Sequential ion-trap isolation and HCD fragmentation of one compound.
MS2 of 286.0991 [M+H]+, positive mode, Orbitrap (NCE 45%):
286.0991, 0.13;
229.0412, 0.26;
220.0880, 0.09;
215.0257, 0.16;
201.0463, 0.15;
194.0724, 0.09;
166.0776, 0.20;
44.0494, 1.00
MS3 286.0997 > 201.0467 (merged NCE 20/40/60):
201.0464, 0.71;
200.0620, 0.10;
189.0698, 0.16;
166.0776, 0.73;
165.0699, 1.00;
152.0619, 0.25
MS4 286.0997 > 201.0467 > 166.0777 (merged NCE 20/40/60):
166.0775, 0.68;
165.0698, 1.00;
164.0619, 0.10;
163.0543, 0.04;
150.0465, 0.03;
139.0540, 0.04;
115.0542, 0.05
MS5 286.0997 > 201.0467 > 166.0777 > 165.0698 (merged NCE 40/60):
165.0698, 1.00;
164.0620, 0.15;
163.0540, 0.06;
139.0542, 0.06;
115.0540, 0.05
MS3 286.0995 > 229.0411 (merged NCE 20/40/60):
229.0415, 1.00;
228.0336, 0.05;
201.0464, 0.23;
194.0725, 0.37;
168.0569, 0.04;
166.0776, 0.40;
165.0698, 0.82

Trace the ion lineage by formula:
C17H17ClNO+ -(C4H7NO)-> C13H10Cl+ -(Cl)-> C13H10+ -(H)-> C13H9+
C17H17ClNO+ -(C3H7N)-> C14H10ClO+
FORMULA: C17H16ClNO
CLASS: Benzoxepines / Dibenzoxepines
NAME: Asenapine
SMILES: c1cccc2c1C1CN(C)CC1c1cc(Cl)ccc1O2
